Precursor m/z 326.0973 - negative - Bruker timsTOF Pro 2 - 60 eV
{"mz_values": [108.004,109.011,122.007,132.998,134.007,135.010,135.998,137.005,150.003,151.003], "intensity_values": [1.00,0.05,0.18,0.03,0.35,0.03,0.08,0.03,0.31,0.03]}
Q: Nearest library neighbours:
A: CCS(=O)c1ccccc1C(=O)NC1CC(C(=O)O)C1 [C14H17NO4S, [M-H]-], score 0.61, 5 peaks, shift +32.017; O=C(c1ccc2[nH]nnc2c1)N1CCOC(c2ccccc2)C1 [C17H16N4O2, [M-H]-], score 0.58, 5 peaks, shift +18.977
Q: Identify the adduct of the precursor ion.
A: [M-H]-
Q: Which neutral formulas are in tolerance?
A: C17H17N3O2S (+1.3 ppm), C12H12F3N7O (-3.0 ppm), C9H13F4N7O2 (-6.4 ppm), C10H22N3O5PS (+8.6 ppm); 56 CHNOPSFCl formulas within 10 ppm
Q: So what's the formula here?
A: C17H17N3O2S
Q: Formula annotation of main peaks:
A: 150.003 C7H4NOS-; 134.007 C7H4NS-; 108.004 C6H4S-
Q: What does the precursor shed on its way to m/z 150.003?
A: C10H12N2O
Q: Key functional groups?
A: amide, thioether, benzene ring, pyridine, imidazole
Q: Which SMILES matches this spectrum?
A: CCONC(=O)c1ccc(SCc2cn3ccccc3n2)cc1
